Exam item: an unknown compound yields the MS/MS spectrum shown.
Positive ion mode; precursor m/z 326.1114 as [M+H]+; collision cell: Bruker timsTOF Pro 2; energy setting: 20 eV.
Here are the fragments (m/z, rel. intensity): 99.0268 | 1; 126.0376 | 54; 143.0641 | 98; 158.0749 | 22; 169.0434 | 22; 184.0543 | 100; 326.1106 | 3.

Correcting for [M+H]+, the parent compound comes out at 326.1114 - 1.0073 = 325.1041 Da.
Taking C13H19N5OS2 from the 61 candidates at 10 ppm (+3.1 ppm error, RDBE 7).
Explained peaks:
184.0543 C7H10N3OS+, loss of C6H10N2S
169.0434 C7H9N2OS+, loss of C6H11N3S
158.0749 C6H12N3S+, loss of C7H8N2OS
143.0641 C6H11N2S+, loss of C7H9N3OS
126.0376 C6H8NS+, loss of C7H12N4OS
Spectrum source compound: c1(CNC(=O)Nc2nnc(C(C)(C)C)s2)ncc(CC)s1, C13H19N5OS2.
